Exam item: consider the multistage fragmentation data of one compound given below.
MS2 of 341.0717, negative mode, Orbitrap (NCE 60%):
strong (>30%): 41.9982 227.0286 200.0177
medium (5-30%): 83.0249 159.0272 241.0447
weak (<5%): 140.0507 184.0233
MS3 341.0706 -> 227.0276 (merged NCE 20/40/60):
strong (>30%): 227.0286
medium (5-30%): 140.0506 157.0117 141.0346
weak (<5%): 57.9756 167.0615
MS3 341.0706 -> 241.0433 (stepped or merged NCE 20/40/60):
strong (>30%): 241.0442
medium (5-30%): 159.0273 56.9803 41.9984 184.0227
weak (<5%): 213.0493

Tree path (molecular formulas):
C16H13N4O3S- -(C4H6N2O2)-> C12H7N2OS-
C16H13N4O3S- -(C3H4N2O2)-> C13H9N2OS-
1. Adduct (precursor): [M-H]-
2. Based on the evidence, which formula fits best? C16H14N4O3S
3. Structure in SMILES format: c1cccc(-c2cc3c(=O)n(CC(=O)NC(=O)NC)cnc3s2)c1
4. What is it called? N-(methylcarbamoyl)-2-(4-oxo-6-phenylthieno[2,3-d]pyrimidin-3-yl)acetamide
